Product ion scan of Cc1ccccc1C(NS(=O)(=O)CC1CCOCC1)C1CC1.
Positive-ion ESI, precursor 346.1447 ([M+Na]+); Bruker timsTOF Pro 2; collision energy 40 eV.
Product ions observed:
91.0539 3 C7H7+
105.0700 25 C8H9+
115.0558 6
116.0645 2
117.0695 31 C9H9+
128.0610 4 C10H8+
129.0691 6 C10H9+
129.0737 4
130.0777 28 C10H10+
143.0866 11
145.1009 100 C11H13+
146.1089 5 C11H14+
Collision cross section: 182.7
